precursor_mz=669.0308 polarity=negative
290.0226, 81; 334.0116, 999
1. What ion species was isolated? [2M-H]-
2. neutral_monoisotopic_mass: 335.0188
3. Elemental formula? C11H8F3N3O4S
4. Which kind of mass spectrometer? Bruker timsTOF Pro 2
5. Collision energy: 40 eV
6. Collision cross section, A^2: 228.6
